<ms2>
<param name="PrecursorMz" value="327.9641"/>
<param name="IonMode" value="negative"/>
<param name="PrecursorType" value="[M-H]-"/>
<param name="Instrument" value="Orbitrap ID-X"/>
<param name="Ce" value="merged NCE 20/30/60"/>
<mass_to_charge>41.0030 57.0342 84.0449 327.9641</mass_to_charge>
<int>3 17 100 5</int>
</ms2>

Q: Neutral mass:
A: 328.9721
Q: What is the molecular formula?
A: C12H12BrNO3S
Q: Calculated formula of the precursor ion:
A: C12H11BrNO3S-
Q: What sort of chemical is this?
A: Organic acids and derivatives > Carboxylic acids and derivatives > Amino acids, peptides, and analogues
Q: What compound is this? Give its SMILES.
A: CC(=O)N1C(C(=O)O)CSC1c1cccc(Br)c1
Q: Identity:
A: 3-acetyl-2-(3-bromophenyl)-1,3-thiazolidine-4-carboxylic acid
